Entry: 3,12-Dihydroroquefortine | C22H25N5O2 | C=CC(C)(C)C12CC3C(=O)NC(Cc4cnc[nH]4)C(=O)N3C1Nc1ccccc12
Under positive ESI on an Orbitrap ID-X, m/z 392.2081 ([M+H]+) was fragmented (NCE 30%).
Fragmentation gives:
# large (above 30% of base peak)
195.088 [C8H11N4O2+],198.128 [C14H16N+],324.146 [C17H18N5O2+]
# medium (5-30%)
110.071 [C5H8N3+],130.065 [C9H8N+],159.092 [C10H11N2+],167.093 [C7H11N4O+],224.119 [C14H14N3+],336.146,392.209 [C22H26N5O2+]
# small (below 5%)
69.070 [C5H9+],166.061 [C7H8N3O2+],170.060 [C11H8NO+],296.151 [C16H18N5O+],307.120 [C17H15N4O2+]
